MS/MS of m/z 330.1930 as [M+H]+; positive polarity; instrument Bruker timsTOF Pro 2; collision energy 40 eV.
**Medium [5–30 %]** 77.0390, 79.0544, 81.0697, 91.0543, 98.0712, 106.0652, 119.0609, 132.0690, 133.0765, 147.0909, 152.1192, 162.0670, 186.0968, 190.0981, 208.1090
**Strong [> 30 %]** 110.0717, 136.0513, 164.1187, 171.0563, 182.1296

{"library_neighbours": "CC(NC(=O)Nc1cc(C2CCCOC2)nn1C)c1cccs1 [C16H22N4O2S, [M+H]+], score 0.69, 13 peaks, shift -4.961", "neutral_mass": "329.1852", "formula": "C17H23N5O2", "smiles": "C1(c2cc(NC(=O)CCC3(CCC#C)N=N3)n(C)n2)CCCOC1"}
